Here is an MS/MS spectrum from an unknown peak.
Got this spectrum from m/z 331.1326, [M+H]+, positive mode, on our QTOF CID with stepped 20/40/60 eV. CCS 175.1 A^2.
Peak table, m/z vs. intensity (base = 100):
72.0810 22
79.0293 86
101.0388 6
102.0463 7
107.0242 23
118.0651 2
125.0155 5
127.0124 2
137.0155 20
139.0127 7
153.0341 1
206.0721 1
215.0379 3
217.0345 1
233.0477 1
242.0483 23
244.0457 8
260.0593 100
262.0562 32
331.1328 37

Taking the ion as [M+H]+, the neutral mass is 331.1326 - 1.0073 = 330.1253 Da.
Formula: C17H19ClN4O, +1.8 ppm, RDBE 10 (one of 64 candidates at 10 ppm).
Identify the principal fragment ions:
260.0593 C13H11ClN3O+, loss of pyrrolidine (C4H9N)
242.0483 C13H9ClN3+, loss of C4H11NO
137.0155 C8H6Cl+, loss of C9H14N4O
107.0242 C5H3N2O+, loss of C12H17ClN2
102.0463 C8H6+, loss of C9H14ClN4O
79.0293 C4H3N2+, loss of C13H17ClN2O
72.0810 C4H10N+, loss of C13H10ClN3O
Likely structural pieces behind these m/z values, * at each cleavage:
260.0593 *C(CNC(=O)c1cnccn1)c1ccccc1Cl
137.0155 *CC(*)c1ccccc1Cl
107.0242 *C(=O)c1cnccn1
79.0293 *c1cnccn1
The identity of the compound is O=C(NCC(c1ccccc1Cl)N1CCCC1)c1cnccn1, formula C17H19ClN4O.
